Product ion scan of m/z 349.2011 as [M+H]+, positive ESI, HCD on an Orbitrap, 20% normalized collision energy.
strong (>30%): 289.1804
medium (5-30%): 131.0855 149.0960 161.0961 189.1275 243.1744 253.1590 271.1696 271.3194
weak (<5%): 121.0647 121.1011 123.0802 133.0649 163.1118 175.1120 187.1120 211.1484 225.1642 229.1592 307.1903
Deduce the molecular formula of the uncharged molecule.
C20H28O5
Which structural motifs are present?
ester; lactone; ketone
Give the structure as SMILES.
CCC=CCC1C(=O)C=CC1(CCCCC1CCC(=O)O1)OC(C)=O
